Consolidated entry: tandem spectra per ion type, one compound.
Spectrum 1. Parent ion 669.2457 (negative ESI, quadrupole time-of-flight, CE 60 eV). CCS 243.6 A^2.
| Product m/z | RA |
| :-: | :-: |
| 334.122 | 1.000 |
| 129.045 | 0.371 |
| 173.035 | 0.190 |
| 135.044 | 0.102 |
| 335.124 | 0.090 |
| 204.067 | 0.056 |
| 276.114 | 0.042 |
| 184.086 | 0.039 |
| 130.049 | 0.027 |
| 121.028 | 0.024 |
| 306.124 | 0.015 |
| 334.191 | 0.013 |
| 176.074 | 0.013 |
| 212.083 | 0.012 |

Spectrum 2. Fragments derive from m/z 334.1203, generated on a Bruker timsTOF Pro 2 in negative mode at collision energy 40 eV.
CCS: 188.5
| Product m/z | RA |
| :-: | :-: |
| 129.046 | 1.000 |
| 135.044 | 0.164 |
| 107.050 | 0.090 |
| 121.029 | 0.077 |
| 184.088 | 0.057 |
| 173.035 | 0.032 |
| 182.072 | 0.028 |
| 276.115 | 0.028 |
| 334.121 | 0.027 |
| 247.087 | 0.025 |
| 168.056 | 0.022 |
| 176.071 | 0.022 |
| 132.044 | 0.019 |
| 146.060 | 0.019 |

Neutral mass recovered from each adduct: 335.1265 from 669.2457 as [2M-H]-, 335.1276 from 334.1203 as [M-H]-.
Formula	C19H17N3O3
Fragments	from the [2M-H]- precursor, 334.122 C19H16N3O3-, 276.114 C17H14N3O-, 204.067 C11H10NO3-, 135.044 C8H7O2-, 129.045 C8H5N2-
Smiles	C(=O)(c1ccnc2ccncc12)N1CCOC(c2cccc(O)c2)C1
